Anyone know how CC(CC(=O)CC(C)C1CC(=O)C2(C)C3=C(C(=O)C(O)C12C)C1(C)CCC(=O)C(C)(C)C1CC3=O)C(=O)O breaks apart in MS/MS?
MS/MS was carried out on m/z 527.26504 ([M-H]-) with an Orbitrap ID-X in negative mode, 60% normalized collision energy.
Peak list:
[
	59.01324 = 0.10 = C2H3O2-
	189.12749 = 0.33 = C13H17O-
	299.16412 = 0.39 = C19H23O3-
	301.14343 = 0.74 = C18H21O4-
	343.15405 = 0.10 = C20H23O5-
	435.21701 = 1.00 = C27H31O5-
	465.26392 = 0.18 = C29H37O5-
	479.20694 = 0.33 = C28H31O7-
]
